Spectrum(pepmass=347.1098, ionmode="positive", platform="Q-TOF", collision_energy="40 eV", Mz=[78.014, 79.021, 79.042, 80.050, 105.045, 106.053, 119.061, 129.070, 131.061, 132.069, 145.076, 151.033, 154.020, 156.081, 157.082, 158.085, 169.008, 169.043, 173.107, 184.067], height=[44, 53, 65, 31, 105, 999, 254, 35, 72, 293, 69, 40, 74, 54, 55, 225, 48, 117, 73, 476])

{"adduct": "[M+H]+", "formula": "C14H22N2O4S2", "smiles": "c1(N=S(C)(C)=O)ccccc1NS(=O)(=O)CC(OC)C1CC1"}
